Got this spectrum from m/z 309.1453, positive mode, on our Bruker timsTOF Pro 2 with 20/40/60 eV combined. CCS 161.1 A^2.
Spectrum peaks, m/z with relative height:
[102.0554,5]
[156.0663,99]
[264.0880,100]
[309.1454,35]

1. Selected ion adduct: [M+H]+
2. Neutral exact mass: 308.1372
3. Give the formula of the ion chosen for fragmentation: C15H21N2O5+
4. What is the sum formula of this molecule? C15H20N2O5
5. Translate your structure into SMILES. c1cccc2c1OCC(C(=O)N(CCN(C)C)CC(=O)O)O2
